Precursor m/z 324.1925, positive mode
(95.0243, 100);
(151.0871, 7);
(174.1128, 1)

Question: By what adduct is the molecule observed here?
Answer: [M+H]+
Question: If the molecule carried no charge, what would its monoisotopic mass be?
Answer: 323.1845
Question: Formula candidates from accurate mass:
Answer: C16H31ClFNS (+0.8 ppm), C16H25N3O4 (+2.2 ppm), C16H28ClF2NO (+7.7 ppm), C13H29N3O4S (-8.2 ppm); 23 CHNOPSFCl formulas within 10 ppm
Question: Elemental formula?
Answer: C16H25N3O4
Question: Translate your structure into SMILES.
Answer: CC(C)(C)n1cc(C(=O)N(CCC(=O)O)C2CCOCC2)cn1
Question: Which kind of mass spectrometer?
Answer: Bruker timsTOF Pro 2
Question: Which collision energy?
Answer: 40 eV
Question: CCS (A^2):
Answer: 181.3
